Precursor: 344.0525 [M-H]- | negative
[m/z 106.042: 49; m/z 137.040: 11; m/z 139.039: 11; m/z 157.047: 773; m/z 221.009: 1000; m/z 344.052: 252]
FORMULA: C13H13F2N3O4S
SMILES: C=CCn1c(S(=O)(=O)Cc2ccc(OC(F)F)cc2)n[nH]c1=O
INSTRUMENT: Bruker timsTOF Pro 2
COLLISION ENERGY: 20/40/60 eV combined
CCS: 164.4
